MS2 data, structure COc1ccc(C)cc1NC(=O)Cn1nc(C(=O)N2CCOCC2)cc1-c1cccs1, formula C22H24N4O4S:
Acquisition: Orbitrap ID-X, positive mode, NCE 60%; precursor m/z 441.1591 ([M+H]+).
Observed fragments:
m/z,norm. int.
56.0492,2
58.0648,3
70.0648,3
85.0519,2
86.0597,34
98.0597,28
100.0753,78
104.0524,2
128.0703,19
134.0057,2
136.0215,3
163.0323,12
191.0272,100
304.0758,3
322.0864,9
